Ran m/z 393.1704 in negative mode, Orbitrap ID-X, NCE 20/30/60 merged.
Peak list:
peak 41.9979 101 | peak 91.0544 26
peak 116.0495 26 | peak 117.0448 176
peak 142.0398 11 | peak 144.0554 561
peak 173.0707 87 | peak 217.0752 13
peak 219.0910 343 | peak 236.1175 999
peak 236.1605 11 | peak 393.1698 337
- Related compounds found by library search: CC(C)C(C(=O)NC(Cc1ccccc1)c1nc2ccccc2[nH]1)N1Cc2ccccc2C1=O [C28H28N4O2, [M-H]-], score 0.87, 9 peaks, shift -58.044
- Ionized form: [M-H]-
- Possible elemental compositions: C13H30F3N4O2PS (-0.6 ppm), C19H26F4O4 (+2.4 ppm), C19H29F3O3S (-3.2 ppm), C17H23F5N4O (-3.9 ppm), C25H22N4O (-4.3 ppm); 50 CHNOPSFCl formulas within 5 ppm
- Anyone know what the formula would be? C25H22N4O
- Hallmark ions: 41.9979 = cyanate
- What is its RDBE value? 17
- SMILES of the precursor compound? O=C(Cn1ccc2ccccc21)NC(Cc1ccccc1)c1nc2ccccc2[nH]1
